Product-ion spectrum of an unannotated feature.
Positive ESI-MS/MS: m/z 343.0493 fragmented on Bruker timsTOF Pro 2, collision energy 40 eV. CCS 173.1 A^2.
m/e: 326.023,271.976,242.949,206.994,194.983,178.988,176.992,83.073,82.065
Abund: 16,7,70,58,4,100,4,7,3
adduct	[M+H]+
precursor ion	C12H15ClF3N2O2S+
formula	C12H14ClF3N2O2S
groups	primary amine, sulfonamide, benzene ring, piperidine, trifluoromethyl, aryl chloride
smiles	NC1CCN(S(=O)(=O)c2ccc(C(F)(F)F)cc2Cl)CC1
